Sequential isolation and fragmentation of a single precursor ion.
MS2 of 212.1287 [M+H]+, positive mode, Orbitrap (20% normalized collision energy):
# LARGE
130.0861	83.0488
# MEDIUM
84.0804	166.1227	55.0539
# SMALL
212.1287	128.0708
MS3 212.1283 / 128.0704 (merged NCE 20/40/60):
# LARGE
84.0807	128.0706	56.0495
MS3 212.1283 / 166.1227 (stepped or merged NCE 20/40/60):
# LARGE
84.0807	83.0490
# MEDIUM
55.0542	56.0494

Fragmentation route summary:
C11H18NO3+, minus C5H8O gives C6H10NO2+
C11H18NO3+, minus CH2O2 gives C10H16NO+
{"formula": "C11H17NO3", "smiles": "CC1CC1C(=O)N1CCCCC1C(=O)O"}
